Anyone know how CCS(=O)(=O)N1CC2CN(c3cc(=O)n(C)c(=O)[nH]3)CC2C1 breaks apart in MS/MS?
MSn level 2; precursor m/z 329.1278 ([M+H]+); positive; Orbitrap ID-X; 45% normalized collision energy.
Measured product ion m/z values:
mz,intensity,formula
44.0495,17,C2H6N+
70.0651,13,C4H8N+
82.0651,13,C5H8N+
94.0651,17,C6H8N+
95.0729,35,C6H9N+
194.0924,26,C9H12N3O2+
195.0878,12,
203.0849,16,C8H15N2O2S+
205.1006,41,C8H17N2O2S+
272.1066,89,
298.0857,43,C12H16N3O4S+
329.1276,100,C13H21N4O4S+
